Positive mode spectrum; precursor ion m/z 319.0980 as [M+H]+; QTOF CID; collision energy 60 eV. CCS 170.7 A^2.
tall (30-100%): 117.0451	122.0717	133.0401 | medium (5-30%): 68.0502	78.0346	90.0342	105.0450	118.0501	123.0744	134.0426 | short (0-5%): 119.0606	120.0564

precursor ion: C13H15N6O2S+
formula: C13H14N6O2S
groups: sulfonamide; pyridine
smiles: O=S(=O)(NC1CCCn2ncnc21)c1c[nH]c2ncccc12
